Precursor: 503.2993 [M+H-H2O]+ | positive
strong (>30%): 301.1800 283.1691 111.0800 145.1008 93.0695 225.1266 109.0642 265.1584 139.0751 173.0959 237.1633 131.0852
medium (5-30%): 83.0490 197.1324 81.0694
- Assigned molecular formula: C29H44O8
- State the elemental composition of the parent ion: C29H43O7+
- Can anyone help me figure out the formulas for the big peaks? 301.1800 C19H25O3+; 283.1691 C19H23O2+; 265.1584 C19H21O+; 225.1266 C16H17O+; 145.1008 C11H13+; 111.0800 C7H11O+; 109.0642 C7H9O+; 93.0695 C7H9+
- m/z 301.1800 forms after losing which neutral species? C10H18O4
- From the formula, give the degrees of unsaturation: 8
- Biosynthetic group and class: Terpenoids > Steroids
- Write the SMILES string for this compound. CC1OC(=O)C(C)C1CC(O)C(C)(O)C1CCC2(O)C3=CC(=O)C4CC(O)C(O)CC4(C)C3CCC12C
- Name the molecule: Cyasterone
- Known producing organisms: Ajuga reptans, Ajuga turkestanica and 8 more
- MS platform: Orbitrap ID-X
- CE: 60% (normalized)
